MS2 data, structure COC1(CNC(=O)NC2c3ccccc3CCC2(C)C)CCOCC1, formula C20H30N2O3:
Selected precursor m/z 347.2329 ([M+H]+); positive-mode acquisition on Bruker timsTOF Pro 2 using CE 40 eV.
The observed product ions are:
| m/z | rel. int. | ion |
|---|---|---|
| 159.117 | 100 | C12H15+ |
| 117.070 | 77 | C9H9+ |
| 97.065 | 17 | C6H9O+ |
| 114.092 | 11 | C6H12NO+ |
| 131.086 | 4 | C10H11+ |
| 115.055 | 3 | C9H7+ |
| 91.055 | 2 | C7H7+ |
Collision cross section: 182.2
